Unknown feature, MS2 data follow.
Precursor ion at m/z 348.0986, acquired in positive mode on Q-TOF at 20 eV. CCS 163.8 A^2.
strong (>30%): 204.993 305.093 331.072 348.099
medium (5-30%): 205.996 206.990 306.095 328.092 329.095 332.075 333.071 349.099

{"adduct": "[M+H]+", "formula": "C14H16F3N3O2S", "smiles": "NC(=O)N1CCCN(C(=O)c2ccccc2SC(F)(F)F)CC1", "name": "4-{2-[(trifluoromethyl)sulfanyl]benzoyl}-1,4-diazepane-1-carboxamide"}
